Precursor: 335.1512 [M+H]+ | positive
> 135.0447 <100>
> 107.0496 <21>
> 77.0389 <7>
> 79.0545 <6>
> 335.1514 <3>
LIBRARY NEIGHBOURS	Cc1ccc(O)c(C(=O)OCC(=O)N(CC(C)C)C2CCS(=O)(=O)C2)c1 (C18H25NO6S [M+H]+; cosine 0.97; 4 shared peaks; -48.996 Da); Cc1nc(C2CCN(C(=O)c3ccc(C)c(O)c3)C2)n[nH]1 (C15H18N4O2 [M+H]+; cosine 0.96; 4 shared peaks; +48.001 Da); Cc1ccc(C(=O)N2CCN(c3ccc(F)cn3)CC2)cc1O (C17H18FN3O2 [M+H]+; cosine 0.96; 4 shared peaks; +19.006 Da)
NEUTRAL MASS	334.1430
FORMULA	C19H18N4O2
SMILES	Cc1ccc(C(=O)N2CCn3c(nnc3-c3ccccc3)C2)cc1O
INSTRUMENT	Bruker timsTOF Pro 2
COLLISION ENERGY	40 eV
CCS	185.8
